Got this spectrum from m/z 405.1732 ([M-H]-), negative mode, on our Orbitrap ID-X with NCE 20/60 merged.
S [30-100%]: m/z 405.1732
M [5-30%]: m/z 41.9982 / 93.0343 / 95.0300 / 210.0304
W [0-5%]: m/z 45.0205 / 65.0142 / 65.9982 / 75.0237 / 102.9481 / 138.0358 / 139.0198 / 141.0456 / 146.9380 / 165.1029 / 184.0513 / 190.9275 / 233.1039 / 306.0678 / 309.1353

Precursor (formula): C23H22FN4O2-
Determine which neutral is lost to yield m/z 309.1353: C6H5F
Formula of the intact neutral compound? C23H23FN4O2
What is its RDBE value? 14
Elucidated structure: O=C(Nc1c(C(=O)N2CCCCCC2)cnn1-c1ccccc1)c1cccc(F)c1
